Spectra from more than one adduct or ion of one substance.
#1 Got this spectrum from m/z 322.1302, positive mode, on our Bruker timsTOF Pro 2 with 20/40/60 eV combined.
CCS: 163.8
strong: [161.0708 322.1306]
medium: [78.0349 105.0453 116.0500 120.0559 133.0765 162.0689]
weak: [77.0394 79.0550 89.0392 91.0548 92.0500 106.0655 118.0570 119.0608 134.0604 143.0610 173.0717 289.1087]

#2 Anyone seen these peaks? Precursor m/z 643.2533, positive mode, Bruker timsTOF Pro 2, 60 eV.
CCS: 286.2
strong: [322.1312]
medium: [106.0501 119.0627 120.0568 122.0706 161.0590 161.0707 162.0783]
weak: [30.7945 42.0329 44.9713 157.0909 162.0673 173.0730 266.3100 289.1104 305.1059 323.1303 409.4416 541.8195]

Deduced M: 321.1229 from 322.1302 as [M+H]+; 321.1230 from 643.2533 as [2M+H]+.
1. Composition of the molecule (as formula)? C17H15N5O2
2. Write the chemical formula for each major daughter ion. from the [2M+H]+ precursor, 322.1312 C17H16N5O2+, 162.0673 C8H8N3O+, 161.0707 C9H9N2O+, 120.0568 C6H6N3+
3. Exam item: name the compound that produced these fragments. 4,6-dimethyl-2-oxo-5-{2-[3-(pyridin-2-yl)-1,2,4-oxadiazol-5-yl]ethyl}-1,2-dihydropyridine-3-carbonitrile
4. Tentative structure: c1(-c2noc(CCc3c(C)[nH]c(=O)c(C#N)c3C)n2)ccccn1
